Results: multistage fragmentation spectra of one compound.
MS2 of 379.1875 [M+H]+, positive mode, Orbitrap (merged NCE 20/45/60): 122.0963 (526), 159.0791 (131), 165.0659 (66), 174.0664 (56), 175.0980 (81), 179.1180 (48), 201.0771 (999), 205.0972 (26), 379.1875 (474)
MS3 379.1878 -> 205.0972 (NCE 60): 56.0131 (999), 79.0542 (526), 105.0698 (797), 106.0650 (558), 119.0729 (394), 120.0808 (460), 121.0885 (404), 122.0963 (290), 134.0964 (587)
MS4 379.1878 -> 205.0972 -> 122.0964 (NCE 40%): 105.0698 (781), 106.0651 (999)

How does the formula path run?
C20H23N6O2+ -(C9H10N4)-> C11H13N2O2+ -(C3HNO2)-> C8H12N+
What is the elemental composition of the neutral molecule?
C20H22N6O2
Propose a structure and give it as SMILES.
Cc1cccc(C)c1NC(=O)CNC(=O)NCc1ccnc(-n2ccnc2)c1
